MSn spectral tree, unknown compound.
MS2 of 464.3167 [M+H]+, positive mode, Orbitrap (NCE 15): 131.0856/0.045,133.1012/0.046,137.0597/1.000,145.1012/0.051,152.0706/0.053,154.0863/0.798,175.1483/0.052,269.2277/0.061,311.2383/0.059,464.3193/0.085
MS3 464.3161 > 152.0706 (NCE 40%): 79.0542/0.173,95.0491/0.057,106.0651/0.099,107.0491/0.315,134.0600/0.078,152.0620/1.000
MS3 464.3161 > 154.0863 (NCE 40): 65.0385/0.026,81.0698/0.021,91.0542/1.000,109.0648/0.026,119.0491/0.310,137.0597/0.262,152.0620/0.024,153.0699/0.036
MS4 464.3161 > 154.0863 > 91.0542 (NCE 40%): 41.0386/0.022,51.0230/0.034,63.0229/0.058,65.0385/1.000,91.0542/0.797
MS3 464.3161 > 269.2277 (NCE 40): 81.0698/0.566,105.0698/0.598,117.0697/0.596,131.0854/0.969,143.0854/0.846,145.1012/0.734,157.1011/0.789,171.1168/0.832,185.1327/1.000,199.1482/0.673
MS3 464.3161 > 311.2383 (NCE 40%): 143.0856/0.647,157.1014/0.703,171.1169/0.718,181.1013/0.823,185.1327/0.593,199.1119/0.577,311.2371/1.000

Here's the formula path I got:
C30H42NO3+ -(C22H32O)-> C8H10NO2+
C30H42NO3+ -(C22H30O)-> C8H12NO2+ -(CH5NO2)-> C7H7+
C30H42NO3+ -(C10H13NO3)-> C20H29+
C30H42NO3+ -(C8H11NO2)-> C22H31O+
- what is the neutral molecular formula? C30H41NO3
- Connectivity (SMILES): CCC=CCC=CCC=CCC=CCC=CCC=CCCC(=O)NCCc1ccc(O)c(O)c1
- Which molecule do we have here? dopamine-C22:6
